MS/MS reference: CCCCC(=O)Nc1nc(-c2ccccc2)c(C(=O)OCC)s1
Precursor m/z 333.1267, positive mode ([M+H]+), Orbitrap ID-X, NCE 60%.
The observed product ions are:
(203.0273, 100%) [C10H7N2OS+] (221.0381, 15%) [C10H9N2O2S+] (57.0696, 9%) [C4H9+] (104.0490, 6%) (131.0601, 6%) (176.0165, 5%) [C9H6NOS+] (148.0216, 3%) (133.0103, 2%)
